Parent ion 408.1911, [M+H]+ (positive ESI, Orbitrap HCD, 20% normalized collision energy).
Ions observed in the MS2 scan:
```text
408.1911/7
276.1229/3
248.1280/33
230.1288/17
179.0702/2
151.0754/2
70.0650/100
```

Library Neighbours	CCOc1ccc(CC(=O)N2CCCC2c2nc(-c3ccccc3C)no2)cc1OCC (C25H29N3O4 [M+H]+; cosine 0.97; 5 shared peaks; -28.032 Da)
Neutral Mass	407.1845
Candidate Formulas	C23H25N3O4 (-1.7 ppm), C16H30F4NO4P (-2.5 ppm), C12H27F2N5O8 (+2.6 ppm), C23H31ClFNS (-2.8 ppm), C16H31ClN5O3P (-3.6 ppm); 50 CHNOPSFCl formulas within 5 ppm
Formula	C23H25N3O4
Diagnostic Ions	70.0650 = pyrrolinium (proline/pyrrolidine immonium)
Name	2-(3,5-DIMETHOXYPHENYL)-1-{2-[3-(4-METHYLPHENYL)-1,2,4-OXADIAZOL-5-YL]PYRROLIDIN-1-YL}ETHAN-1-ONE
Smiles	COc1cc(CC(=O)N2CCCC2c2nc(-c3ccc(C)cc3)no2)cc(OC)c1
